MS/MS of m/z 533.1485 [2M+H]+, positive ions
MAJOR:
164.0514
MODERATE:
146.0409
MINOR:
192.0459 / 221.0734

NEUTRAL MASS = 266.0703
FORMULA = C12H11FN2O4
SMILES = O=C(O)CNC(=O)C1CC(=O)Nc2cc(F)ccc21
INSTRUMENT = Bruker timsTOF Pro 2
COLLISION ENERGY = 60 eV
CCS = 197.7
